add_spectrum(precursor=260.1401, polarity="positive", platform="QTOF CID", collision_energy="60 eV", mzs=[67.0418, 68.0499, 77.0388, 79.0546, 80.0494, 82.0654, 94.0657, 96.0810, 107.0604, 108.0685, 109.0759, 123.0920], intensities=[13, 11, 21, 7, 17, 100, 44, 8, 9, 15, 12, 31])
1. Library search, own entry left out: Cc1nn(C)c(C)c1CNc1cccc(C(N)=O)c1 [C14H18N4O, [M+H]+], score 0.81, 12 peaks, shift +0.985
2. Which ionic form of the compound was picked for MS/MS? [M+H]+
3. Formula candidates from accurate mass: C6H19ClFN7O (+1.8 ppm), C14H17N3O2 (+2.9 ppm), C12H22NO3P (-3.5 ppm), C7H14FN9O (+8.8 ppm); 12 CHNOPSFCl formulas within 10 ppm
4. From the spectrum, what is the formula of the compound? C14H17N3O2
5. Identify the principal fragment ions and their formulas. 123.0920 C7H11N2+; 108.0685 C6H8N2+; 94.0657 C6H8N+; 80.0494 C5H6N+; 77.0388 C6H5+
6. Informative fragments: 77.0388 = phenyl
7. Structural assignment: Cc1nn(C)c(C)c1CNc1ccc(C(=O)O)cc1
